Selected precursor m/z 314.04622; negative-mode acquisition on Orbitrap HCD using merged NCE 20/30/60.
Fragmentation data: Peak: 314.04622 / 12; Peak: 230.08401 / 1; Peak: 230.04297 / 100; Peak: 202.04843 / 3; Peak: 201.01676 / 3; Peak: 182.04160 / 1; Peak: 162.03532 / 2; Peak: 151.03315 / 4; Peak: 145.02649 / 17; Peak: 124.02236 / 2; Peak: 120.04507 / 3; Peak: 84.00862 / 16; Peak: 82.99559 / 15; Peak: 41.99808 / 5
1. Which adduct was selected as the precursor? [M-H]-
2. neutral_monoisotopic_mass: 315.0541
3. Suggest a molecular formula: C14H12F3NO2S
4. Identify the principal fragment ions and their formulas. 230.04297 C10H7F3NO2-; 145.02649 C7H4F3-; 84.00862 C3H2NO2-
5. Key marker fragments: 41.99808 = cyanate
6. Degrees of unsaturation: 8
7. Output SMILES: O=C(NCC(O)c1cccs1)c1cccc(C(F)(F)F)c1
